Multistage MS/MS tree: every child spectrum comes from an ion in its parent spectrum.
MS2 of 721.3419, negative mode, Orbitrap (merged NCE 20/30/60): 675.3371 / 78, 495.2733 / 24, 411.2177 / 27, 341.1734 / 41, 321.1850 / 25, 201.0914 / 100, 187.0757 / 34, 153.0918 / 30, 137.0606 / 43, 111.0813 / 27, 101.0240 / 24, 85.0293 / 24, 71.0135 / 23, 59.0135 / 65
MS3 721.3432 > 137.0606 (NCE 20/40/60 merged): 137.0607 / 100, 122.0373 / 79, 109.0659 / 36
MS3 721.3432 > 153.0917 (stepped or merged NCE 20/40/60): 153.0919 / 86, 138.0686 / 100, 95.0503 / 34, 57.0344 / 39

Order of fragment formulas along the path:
C37H53O14- -(C29H44O12)-> C8H9O2-
C37H53O14- -(C28H40O12)-> C9H13O2-
Determine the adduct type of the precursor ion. [M+HCOO]-
Assigned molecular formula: C36H52O12
Classify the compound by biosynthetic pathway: Terpenoids / Triterpenoids
Structure, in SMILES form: CC(C)(O)C=CC(=O)C(C)(O)C1C(O)CC2(C)C3CC=C4C(C=C(OC5OC(CO)C(O)C(O)C5O)C(=O)C4(C)C)C3(C)C(=O)CC12C
Which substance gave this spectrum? Cucurbitacine I glucoside
Genus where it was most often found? Citrullus
